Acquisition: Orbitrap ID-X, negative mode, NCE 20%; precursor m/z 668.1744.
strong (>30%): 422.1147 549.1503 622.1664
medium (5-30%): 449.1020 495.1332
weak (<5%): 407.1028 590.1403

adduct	[M+HCOO]-
formula	C29H27F2N7O5S
precursor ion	C30H28F2N7O7S-
fragments	622.1664 C29H26F2N7O5S-
class	N-phenylureas
groups	methoxy, tertiary amine, urea, benzene ring, thiophene, pyrimidine, aryl fluoride
smiles	CONC(=O)Nc1ccc(-c2sc3c(c2CN(C)C)c(=O)n(-c2ccc(OC)nn2)c(=O)n3Cc2c(F)cccc2F)cc1
name	Relugolix
